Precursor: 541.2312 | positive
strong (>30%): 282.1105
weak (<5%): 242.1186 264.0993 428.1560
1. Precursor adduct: [2M+Na]+
2. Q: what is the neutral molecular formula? C15H17NO3
3. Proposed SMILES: c1(C(=O)N2CCCC2(C)CO)coc2ccccc12
4. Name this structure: [1-(1-benzofuran-3-carbonyl)-2-methylpyrrolidin-2-yl]methanol
5. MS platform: Bruker timsTOF Pro 2
6. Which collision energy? 60 eV
7. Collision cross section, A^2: 226.6
